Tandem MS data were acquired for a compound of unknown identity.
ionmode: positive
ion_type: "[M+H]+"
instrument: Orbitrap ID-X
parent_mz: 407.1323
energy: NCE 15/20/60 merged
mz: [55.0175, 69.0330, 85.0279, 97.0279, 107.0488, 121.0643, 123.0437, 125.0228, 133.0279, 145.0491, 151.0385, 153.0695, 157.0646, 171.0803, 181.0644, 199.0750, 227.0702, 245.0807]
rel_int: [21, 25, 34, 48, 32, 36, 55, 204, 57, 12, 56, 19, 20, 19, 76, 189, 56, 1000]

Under [M+H]+, neutral M equals 407.1323 - 1.0073 = 406.1250 Da.
A 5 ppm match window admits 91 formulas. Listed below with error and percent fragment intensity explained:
C21H23FO5S 0.0 ppm, 100%
C17H14N10O3 0.0 ppm, 99%
C10H19F4N8O3P -0.9 ppm, 96%
C16H24ClFN4O3S +2.1 ppm, 95%
C20H22O9 -3.3 ppm, 100%
Candidate C20H22O9 preferred (-3.3 ppm, RDBE 10); candidates such as C21H23FO5S achieve the same coverage only with more heteroatom kinds.
Interpretation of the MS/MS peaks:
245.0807 C14H13O4+, loss of an anhydrohexose (C6H10O5)
227.0702 C14H11O3+, loss of a hexose (C6H12O6)
199.0750 C13H11O2+, loss of C7H12O7
181.0644 C13H9O+, loss of C7H14O8
151.0385 C8H7O3+, loss of C12H16O6
133.0279 C8H5O2+, loss of C12H18O7
125.0228 C6H5O3+, loss of C14H18O6
123.0437 C7H7O2+, loss of C13H16O7
97.0279 C5H5O2+, loss of C15H18O7
Structural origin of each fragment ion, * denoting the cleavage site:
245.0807 *Oc1c(O)cc(O)cc1C=Cc1ccc(O)cc1
227.0702 *c1c(O)cc(O)cc1C=Cc1ccc(O)cc1
151.0385 *C=Cc1cc(O)cc(O)c1O*
133.0279 *C=Cc1cc(O)cc(O)c1*
In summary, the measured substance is OCC1OC(Oc2c(O)cc(O)cc2C=Cc2ccc(O)cc2)C(O)C(O)C1O, of composition C20H22O9.
